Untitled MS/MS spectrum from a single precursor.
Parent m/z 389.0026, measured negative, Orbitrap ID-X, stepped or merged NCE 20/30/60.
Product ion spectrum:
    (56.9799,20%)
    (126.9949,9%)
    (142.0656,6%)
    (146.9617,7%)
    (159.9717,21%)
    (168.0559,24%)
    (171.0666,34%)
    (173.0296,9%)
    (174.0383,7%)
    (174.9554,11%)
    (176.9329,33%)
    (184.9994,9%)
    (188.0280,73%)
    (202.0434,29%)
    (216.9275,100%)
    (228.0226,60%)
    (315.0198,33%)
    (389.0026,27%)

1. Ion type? [M-H]-
2. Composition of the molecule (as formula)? C17H12Cl2N4OS
3. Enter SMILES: O=C(CSc1ccc(-c2cccnc2)nn1)Nc1cc(Cl)ccc1Cl
